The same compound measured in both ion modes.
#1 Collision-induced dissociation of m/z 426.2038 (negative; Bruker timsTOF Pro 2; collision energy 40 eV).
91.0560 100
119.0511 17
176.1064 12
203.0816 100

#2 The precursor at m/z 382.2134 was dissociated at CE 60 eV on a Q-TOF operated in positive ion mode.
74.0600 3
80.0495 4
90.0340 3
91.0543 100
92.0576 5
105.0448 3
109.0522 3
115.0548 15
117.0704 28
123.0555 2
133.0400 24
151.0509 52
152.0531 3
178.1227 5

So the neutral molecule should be 381.2056 from 426.2038 as [M+HCOO]-, 381.2061 from 382.2134 as [M+H]+.
1. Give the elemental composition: C22H27N3O3
2. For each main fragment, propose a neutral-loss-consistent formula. from the [M+H]+ precursor, 151.0509 C7H7N2O2+, 133.0400 C7H5N2O+, 117.0704 C9H9+, 115.0548 C9H7+, 91.0543 C7H7+
3. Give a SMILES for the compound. c1(OCC2CC2)cc(CNC(=O)N2CCOC(Cc3ccccc3)C2)ccn1
